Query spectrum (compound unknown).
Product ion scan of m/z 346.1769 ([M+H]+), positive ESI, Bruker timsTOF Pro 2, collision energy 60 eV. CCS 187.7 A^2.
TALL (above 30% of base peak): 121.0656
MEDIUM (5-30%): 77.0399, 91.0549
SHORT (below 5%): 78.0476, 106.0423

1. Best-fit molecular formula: C18H23N3O4
2. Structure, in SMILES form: COc1ccc(Cn2cc(C(=O)N3CC(OC)CC3CO)cn2)cc1
